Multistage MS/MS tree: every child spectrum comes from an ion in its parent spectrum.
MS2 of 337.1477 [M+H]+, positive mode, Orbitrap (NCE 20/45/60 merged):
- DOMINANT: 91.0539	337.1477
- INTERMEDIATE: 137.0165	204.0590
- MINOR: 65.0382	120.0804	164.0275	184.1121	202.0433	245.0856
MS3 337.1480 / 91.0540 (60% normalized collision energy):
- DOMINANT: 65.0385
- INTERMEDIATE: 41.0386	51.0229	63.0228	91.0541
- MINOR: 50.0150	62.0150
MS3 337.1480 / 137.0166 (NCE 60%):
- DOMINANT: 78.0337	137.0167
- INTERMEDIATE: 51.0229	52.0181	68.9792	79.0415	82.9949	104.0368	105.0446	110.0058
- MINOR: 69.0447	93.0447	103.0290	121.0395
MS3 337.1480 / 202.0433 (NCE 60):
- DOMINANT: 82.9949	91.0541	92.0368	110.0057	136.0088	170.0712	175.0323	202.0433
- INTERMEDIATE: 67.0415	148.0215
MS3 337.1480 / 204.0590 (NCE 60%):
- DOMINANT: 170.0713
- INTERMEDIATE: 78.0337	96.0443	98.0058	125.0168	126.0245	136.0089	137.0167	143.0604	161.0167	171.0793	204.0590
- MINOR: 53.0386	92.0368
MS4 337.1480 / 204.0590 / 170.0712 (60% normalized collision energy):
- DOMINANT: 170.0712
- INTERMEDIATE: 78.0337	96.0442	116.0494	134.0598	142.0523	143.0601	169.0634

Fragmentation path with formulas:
C19H21N4S+, minus C12H14N4S gives C7H7+
C19H21N4S+, minus C13H16N2 gives C6H5N2S+
C19H21N4S+, minus C9H13N gives C10H8N3S+
C19H21N4S+, minus C9H11N gives C10H10N3S+, minus H2S gives C10H8N3+
{"formula": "C19H20N4S", "smiles": "c1ccc(CN2CC3CN(c4nc5cnccc5s4)CC3C2)cc1"}
